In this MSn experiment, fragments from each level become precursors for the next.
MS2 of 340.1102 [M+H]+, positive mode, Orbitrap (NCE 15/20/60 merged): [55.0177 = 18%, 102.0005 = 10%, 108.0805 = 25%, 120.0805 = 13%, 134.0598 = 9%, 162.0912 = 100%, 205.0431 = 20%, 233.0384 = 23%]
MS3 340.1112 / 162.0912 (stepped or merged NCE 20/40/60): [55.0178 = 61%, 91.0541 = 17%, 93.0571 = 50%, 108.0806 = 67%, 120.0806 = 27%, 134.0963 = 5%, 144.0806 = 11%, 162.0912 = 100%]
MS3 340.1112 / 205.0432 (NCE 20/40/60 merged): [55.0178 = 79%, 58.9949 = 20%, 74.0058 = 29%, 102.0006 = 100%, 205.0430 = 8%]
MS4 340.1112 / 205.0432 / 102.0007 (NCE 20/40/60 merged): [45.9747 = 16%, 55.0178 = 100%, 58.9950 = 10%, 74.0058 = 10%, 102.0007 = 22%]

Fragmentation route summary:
C18H18N3O2S+, minus C8H6N2OS gives C10H12NO+
C18H18N3O2S+, minus C8H9NO gives C10H9N2OS+, minus C7H5N gives C3H4NOS+
FORMULA: C18H17N3O2S
SMILES: Cc1ccccc1NC(=O)CCSc1nnc(-c2ccccc2)o1
NAME: N-(2-methylphenyl)-3-[(5-phenyl-1,3,4-oxadiazol-2-yl)sulfanyl]propanamide
